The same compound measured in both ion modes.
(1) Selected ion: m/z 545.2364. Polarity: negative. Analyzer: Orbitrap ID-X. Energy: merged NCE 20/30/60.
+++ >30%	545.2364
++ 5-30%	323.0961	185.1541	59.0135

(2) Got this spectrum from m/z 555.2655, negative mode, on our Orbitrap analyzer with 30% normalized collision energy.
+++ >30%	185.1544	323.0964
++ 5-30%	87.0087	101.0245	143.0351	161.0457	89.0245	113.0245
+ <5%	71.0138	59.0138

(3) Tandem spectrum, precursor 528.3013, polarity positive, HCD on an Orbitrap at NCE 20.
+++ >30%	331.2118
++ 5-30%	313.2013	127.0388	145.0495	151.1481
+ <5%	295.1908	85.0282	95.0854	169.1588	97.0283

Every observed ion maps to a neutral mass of 510.2670 from 545.2364 as [M+Cl]-; 510.2673 from 555.2655 as [M+HCOO]-; 510.2675 from 528.3013 as [M+NH4]+.
{"formula": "C23H42O12", "fragments": "from the [M+NH4]+ precursor, 331.2118 C17H31O6+, 313.2013 C17H29O5+, 151.1481 C11H19+, 145.0495 C6H9O4+, 127.0388 C6H7O3+", "smiles": "CC(C)CCCCCCCC(=O)OCC1OC(OC2OC(CO)C(O)C(O)C2O)C(O)C(O)C1O"}
